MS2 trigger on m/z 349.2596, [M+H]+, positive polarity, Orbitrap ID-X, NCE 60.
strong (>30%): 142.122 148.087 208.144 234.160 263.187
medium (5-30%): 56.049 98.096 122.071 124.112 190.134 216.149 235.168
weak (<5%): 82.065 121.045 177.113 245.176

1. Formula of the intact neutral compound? C19H32N4O2
2. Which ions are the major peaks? 263.187 C14H23N4O+, 234.160 C13H20N3O+, 208.144 C11H18N3O+, 148.087 C8H10N3+, 142.122 C8H16NO+, 122.071 C6H8N3+, 98.096 C6H12N+, 56.049 C3H6N+
3. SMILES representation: Cc1cc(N2CCC(C)(O)CC2)nc(C(C)N2CCC(C)(O)CC2)n1
